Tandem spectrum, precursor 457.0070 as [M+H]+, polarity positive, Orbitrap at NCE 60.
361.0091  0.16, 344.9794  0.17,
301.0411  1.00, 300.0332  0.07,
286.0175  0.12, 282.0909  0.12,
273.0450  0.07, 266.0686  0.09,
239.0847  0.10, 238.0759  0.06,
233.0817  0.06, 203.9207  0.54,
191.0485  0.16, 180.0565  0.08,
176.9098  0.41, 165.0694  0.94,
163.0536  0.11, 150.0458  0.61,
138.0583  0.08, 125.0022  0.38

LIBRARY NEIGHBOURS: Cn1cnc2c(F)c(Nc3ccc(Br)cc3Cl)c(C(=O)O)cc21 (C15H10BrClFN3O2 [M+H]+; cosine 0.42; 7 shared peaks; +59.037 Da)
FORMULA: C17H15BrClFN4O3
PRECURSOR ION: C17H16BrClFN4O3+
FRAGMENTS: 361.0091 C15H11BrFN4O+, 203.9207 C6H4BrClN+, 180.0565 C8H7FN3O+
CLASS: Organoheterocyclic compounds / Benzimidazoles
GROUPS: amide, alcohol, aniline nitrogen, benzene ring, imidazole, aryl fluoride, aryl chloride
NAME: Selumetinib
SMILES: Cn1cnc2c(F)c(Nc3ccc(Br)cc3Cl)c(C(=O)NOCCO)cc21
